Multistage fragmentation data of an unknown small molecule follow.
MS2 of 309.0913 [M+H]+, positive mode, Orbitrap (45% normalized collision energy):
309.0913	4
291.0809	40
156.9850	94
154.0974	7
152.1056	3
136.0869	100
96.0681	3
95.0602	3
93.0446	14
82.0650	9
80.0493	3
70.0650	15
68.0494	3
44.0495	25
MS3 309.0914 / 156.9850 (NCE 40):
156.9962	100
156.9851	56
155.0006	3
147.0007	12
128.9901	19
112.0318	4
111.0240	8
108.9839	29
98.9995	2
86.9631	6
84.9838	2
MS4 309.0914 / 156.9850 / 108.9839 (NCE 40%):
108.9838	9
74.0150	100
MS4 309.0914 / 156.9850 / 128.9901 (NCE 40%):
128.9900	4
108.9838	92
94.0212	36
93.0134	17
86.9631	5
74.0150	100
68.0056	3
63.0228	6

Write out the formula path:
C14H15ClFN4O+, minus C7H12N4 gives C7H3ClFO+, minus CHFO gives C6H2Cl+
C14H15ClFN4O+, minus C7H12N4 gives C7H3ClFO+, minus CO gives C6H3ClF+
{"formula": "C14H14ClFN4O", "smiles": "CN(C)c1ccnc(CNC(=O)c2c(F)cccc2Cl)n1"}
